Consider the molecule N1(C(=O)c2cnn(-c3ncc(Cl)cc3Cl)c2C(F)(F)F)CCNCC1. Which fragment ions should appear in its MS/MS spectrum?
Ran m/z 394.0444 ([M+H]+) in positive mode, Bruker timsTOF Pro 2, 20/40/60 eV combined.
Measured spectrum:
307.9536 : 100
100.0762 : 54 C5H10NO+
394.0456 : 23 C14H13Cl2F3N5O+
134.0440 : 12
137.9481 : 10
266.9957 : 10
245.0635 : 8
240.0829 : 5
CCS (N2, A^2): 210.7
